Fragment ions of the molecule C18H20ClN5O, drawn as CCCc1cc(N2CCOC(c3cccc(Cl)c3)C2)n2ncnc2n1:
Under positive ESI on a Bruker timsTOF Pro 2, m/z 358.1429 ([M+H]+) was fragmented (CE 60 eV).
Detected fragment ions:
peak 137.0826 1.000
peak 175.0853 0.959
peak 95.0356 0.669
peak 148.0748 0.638 C9H10NO+
peak 134.0592 0.398 C8H8NO+
peak 109.0511 0.396
peak 149.0733 0.343
peak 161.0697 0.336
peak 174.0779 0.270 C8H8N5+
peak 204.1248 0.216 C10H14N5+
peak 162.0772 0.208 C7H8N5+
peak 177.1143 0.178
peak 190.1090 0.143 C9H12N5+
peak 122.0590 0.136
peak 121.0510 0.127 C5H5N4+
peak 147.0669 0.126 C7H7N4+
peak 176.1059 0.125
peak 161.0827 0.123 C8H9N4+
peak 107.0482 0.121 C7H7O+
peak 163.0981 0.120 C8H11N4+
Collision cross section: 186.8
